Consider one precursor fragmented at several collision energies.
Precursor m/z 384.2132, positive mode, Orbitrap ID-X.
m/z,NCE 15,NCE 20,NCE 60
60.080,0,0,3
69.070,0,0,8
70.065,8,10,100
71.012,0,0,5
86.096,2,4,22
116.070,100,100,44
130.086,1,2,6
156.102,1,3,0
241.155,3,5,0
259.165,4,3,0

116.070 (C5H10NO2+) is most intense at low collision energy but is overtaken by 70.065 (C4H8N+) at high collision energy.
Question: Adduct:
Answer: [M+H]+
Question: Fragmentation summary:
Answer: 116.070 C5H10NO2+; 86.096 C5H12N+; 70.065 C4H8N+
Question: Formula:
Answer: C18H29N3O6
Question: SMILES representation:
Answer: CCCNC(=O)C1OC1C(=O)NC(C(=O)N1CCCC1C(=O)O)C(C)CC
